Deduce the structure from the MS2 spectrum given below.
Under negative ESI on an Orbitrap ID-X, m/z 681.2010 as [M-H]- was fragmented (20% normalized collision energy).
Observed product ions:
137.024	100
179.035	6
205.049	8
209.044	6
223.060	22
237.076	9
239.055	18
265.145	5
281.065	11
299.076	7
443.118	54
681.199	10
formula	C31H38O17
groups	ester, phenol, alcohol, methoxy, glycoside, benzene ring
smiles	COc1cc(C=CC(=O)OC2C(O)C(CO)OC2(CO)OC2OC(COC(=O)c3ccc(O)cc3)C(O)C(O)C2O)cc(OC)c1OC
name	Tenuifoliside A
